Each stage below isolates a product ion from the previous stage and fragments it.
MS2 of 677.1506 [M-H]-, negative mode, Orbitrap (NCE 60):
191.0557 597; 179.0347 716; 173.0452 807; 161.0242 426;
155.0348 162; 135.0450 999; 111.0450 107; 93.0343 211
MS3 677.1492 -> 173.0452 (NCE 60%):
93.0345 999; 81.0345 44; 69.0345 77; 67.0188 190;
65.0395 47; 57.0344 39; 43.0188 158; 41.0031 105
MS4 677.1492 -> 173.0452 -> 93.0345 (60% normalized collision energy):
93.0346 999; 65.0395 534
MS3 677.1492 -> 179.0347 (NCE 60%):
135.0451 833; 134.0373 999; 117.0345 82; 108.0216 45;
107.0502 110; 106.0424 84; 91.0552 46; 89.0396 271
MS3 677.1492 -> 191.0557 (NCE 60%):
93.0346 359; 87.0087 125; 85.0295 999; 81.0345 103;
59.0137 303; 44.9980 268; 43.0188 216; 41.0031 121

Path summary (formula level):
C34H29O15- -(C27H20O10)-> C7H9O5- -(CH4O4)-> C6H5O-
C34H29O15- -(C25H22O11)-> C9H7O4-
formula	C34H30O15
class	Alcohols and polyols
smiles	C(=CC(=O)OC1CC(O)(C(=O)O)CC(OC(=O)C=Cc2ccc(O)c(O)c2)C1OC(=O)C=Cc1ccc(O)c(O)c1)c1ccc(O)c(O)c1
name	3,4,5-tricaffeoylquinic acid
main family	Asteraceae
